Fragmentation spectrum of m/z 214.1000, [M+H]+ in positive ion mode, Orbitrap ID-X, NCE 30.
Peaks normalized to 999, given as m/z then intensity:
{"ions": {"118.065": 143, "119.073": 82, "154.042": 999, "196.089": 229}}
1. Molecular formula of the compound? C11H16ClNO
2. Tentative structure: CC(C)NCC(O)c1ccccc1Cl
3. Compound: Clorprenaline
